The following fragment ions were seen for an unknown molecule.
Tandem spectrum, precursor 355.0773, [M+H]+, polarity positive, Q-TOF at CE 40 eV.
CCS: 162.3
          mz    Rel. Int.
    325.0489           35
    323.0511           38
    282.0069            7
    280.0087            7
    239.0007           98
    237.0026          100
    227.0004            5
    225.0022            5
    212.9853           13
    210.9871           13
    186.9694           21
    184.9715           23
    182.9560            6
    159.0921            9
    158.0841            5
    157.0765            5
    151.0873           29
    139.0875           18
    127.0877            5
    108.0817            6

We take [M+H]+, so the intact neutral weighs 355.0773 - 1.0073 = 354.0700 Da.
Elemental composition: C14H19BrN4O2, +2.5 ppm, RDBE 7.
Assign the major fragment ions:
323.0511 C13H16BrN4O+, loss of methanol (CH4O)
237.0026 C10H10BrN2+, loss of C4H10N2O2
184.9715 C6H6BrN2+, loss of C8H14N2O2
151.0873 C8H11N2O+, loss of C6H9BrN2O
139.0875 C7H11N2O+, loss of C7H9BrN2O
Which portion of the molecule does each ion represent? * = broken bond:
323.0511 *CCN1C(=O)NC2CN(c3ncccc3Br)CCC21
237.0026 *C1CCN(c2ncccc2Br)CC1*
Result: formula C14H19BrN4O2, SMILES c1(Br)cccnc1N1CCC2C(C1)NC(=O)N2CCOC
